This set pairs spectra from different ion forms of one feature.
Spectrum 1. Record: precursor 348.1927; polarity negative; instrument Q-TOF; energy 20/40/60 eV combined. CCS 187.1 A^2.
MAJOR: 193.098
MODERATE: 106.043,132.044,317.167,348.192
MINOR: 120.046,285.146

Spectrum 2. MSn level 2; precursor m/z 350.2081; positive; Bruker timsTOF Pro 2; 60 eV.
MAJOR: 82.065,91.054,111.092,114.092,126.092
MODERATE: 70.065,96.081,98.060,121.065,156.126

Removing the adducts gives 349.2000 from 348.1927 as [M-H]-, 349.2008 from 350.2081 as [M+H]+.
Formula	C18H27N3O4
Fragments	from the [M+H]+ precursor, 126.092 C7H12NO+, 114.092 C6H12NO+, 111.092 C6H11N2+, 91.054 C7H7+, 82.065 C5H8N+
Smiles	CNC(=O)C1(COC)CCCN1CC(=O)NCc1ccccc1OC
Name	2-(methoxymethyl)-1-({[(2-methoxyphenyl)methyl]carbamoyl}methyl)-N-methylpyrrolidine-2-carboxamide
